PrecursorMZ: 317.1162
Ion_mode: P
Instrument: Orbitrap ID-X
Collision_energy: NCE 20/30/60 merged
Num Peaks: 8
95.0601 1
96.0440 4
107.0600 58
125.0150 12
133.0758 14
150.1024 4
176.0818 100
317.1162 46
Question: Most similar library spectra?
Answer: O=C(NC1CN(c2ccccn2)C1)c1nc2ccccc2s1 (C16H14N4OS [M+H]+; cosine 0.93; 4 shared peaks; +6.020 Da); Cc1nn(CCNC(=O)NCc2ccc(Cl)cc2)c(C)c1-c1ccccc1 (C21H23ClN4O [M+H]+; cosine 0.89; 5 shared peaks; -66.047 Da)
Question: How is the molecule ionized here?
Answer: [M+H]+
Question: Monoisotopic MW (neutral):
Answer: 316.1091
Question: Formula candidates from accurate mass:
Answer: C16H17ClN4O (-0.5 ppm), C10H18F2N2O7 (+2.3 ppm), C14H21O6P (+4.3 ppm); 30 CHNOPSFCl formulas within 5 ppm
Question: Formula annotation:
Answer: C16H17ClN4O
Question: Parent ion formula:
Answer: C16H18ClN4O+
Question: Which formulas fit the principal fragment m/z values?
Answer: 176.0818 C9H10N3O+, 133.0758 C8H9N2+, 107.0600 C6H7N2+
Question: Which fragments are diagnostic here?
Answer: 125.0150 = chlorobenzyl
Question: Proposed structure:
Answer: c1cccc(N2CC(NC(=O)NCc3ccc(Cl)cc3)C2)n1
